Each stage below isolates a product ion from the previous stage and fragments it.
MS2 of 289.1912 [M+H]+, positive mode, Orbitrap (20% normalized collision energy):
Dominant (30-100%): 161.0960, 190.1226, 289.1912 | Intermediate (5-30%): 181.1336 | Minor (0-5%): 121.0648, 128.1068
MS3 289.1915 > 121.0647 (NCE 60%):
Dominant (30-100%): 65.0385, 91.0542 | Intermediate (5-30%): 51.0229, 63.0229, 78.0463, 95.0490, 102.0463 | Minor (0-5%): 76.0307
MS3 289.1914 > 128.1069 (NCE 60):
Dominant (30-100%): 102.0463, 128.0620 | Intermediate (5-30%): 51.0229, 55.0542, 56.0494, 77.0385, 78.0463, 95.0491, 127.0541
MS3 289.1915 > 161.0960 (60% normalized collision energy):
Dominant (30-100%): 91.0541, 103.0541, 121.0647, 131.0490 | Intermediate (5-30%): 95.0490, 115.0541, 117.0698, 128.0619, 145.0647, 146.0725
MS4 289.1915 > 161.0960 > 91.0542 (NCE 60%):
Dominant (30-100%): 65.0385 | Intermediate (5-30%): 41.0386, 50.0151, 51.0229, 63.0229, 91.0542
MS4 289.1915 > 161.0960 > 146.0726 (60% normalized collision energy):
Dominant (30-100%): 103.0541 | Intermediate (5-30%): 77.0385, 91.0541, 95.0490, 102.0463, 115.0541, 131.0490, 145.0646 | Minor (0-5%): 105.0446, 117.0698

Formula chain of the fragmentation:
C17H25N2O2+ -(C9H16N2O)-> C8H9O+
C17H25N2O2+ -(C6H12N2O)-> C11H13O+ -(C4H6O)-> C7H7+
C17H25N2O2+ -(C6H12N2O)-> C11H13O+ -(CH3)-> C10H10O+
1. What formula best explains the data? C17H24N2O2
2. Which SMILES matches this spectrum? COc1ccccc1C1CCCN1CC(=O)NCC1CC1
